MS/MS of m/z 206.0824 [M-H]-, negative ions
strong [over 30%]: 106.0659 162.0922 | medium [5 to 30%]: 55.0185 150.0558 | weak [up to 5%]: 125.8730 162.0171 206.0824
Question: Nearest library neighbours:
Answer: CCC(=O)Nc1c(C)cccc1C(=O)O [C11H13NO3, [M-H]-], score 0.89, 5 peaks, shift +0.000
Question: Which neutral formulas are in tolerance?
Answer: C11H13NO3 (+0.6 ppm), C9H15F2NS (+1.7 ppm), C6H14ClN5O (+4.8 ppm); 4 CHNOPSFCl formulas within 5 ppm
Question: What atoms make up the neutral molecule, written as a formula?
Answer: C11H13NO3
Question: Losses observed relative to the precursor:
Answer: CO2 (carbon dioxide) to 162.0922
Question: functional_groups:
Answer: carboxylic acid, amide, benzene ring
Question: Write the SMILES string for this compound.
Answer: CCC(=O)Nc1ccc(C)cc1C(=O)O
Question: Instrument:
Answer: Orbitrap ID-X
Question: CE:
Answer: NCE 30
